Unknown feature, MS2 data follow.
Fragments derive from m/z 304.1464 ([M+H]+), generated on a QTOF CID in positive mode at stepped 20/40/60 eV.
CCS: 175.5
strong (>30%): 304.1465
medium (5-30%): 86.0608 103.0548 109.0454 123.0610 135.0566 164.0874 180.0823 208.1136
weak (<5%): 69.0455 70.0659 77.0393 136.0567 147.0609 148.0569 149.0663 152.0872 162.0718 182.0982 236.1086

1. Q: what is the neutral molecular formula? C16H18FN3O2
2. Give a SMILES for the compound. CC(C(=O)N1CCOC(c2ccc(F)cc2)C1)n1ccnc1
